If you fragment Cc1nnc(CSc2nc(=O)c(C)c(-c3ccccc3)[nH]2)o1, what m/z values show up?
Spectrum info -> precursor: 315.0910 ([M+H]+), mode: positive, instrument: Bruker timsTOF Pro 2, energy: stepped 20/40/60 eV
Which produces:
mz,intensity,formula
91.0548,12,
105.0341,9,
115.0550,22,
117.0692,23,
130.0662,8,
160.0765,7,
172.0764,8,
185.0716,8,C11H9N2O+
197.0716,16,
199.0868,7,
200.0944,13,
211.0870,7,
217.0437,13,C11H9N2OS+
219.0591,9,C11H11N2OS+
227.0819,7,
231.0591,80,C12H11N2OS+
256.0542,12,
274.0649,13,
282.1105,19,
315.0912,100,C15H15N4O2S+
CCS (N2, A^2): 168.6
